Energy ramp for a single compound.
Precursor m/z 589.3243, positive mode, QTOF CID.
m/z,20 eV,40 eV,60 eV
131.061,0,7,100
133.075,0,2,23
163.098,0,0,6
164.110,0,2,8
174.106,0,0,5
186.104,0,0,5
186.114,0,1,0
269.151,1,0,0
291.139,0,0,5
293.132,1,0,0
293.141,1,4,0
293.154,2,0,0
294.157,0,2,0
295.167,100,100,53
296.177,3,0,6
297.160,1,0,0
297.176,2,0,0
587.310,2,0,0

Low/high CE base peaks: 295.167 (C16H19N6+) / 131.061 (C8H7N2+).
{"adduct": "[2M+H]+", "fragments": "295.167 C16H19N6+; 133.075 C8H9N2+; 131.061 C8H7N2+", "formula": "C16H18N6", "smiles": "C(c1cn2ccccc2n1)N1CCn2c(nnc2C2CC2)C1"}
